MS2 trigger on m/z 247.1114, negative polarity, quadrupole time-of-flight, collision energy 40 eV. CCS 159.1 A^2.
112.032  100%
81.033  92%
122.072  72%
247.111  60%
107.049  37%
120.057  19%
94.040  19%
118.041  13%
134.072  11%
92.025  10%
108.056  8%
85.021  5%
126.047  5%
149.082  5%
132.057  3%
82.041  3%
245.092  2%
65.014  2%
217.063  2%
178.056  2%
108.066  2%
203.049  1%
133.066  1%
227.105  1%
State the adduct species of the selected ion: [M-H]-
Write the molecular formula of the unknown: C11H13FN6
Structure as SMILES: Fc1cnc(N2CCCC(c3nnc[nH]3)C2)nc1
